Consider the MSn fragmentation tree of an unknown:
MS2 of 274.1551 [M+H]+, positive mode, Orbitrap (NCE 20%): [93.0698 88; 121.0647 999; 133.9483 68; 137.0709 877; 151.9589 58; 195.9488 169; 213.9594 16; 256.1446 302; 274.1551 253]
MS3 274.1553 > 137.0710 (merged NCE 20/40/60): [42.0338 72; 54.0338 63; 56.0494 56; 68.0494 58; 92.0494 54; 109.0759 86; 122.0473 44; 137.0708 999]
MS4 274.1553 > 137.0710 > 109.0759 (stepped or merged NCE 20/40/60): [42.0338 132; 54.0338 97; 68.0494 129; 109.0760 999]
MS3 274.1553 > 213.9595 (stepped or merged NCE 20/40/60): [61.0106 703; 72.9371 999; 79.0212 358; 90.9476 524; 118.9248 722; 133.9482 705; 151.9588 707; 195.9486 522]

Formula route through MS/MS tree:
C15H20N3O2+ -(C8H11NO)-> C7H9N2O+ -(CO)-> C6H9N2+
{"formula": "C15H19N3O2", "smiles": "CCc1nn(C)cc1C(=O)NCc1ccc(CO)cc1"}
